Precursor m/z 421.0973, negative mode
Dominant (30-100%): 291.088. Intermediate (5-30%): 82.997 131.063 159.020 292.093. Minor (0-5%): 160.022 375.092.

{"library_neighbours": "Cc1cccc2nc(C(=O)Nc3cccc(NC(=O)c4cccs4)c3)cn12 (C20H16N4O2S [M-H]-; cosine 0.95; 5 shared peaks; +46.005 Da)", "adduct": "[M+HCOO]-", "formula": "C20H16N4O2S", "smiles": "Cc1ccn2cc(C(=O)Nc3cccc(NC(=O)c4cccs4)c3)nc2c1", "instrument": "Bruker timsTOF Pro 2", "collision_energy": "40 eV", "ccs": "278.3"}
